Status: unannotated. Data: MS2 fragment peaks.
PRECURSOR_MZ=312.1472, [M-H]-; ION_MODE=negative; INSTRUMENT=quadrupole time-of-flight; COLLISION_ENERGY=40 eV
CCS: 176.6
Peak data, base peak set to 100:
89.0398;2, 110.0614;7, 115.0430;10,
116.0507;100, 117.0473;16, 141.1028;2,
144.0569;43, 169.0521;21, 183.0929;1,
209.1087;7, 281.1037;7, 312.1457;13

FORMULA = C16H19N5O2
SMILES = CNC(=O)C1CCCN(C(=O)c2nn[nH]c2-c2ccccc2)C1
